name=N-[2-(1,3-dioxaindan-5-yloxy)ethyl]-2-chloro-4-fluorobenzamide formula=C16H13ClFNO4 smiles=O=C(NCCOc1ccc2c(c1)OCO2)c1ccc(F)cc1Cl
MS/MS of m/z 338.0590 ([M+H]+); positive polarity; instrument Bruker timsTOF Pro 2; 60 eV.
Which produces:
156.9855 100% | 128.9903 42% | 108.9844 6% | 200.0285 2% | 93.0145 2%
CCS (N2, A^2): 251.3
